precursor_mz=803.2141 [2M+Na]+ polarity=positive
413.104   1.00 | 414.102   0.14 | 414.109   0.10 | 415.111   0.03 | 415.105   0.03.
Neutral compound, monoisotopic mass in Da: 390.1128. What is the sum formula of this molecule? C21H15FN4O3. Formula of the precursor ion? C42H30F2N8NaO6+. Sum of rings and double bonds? 16. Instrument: Bruker timsTOF Pro 2. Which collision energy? 20 eV.
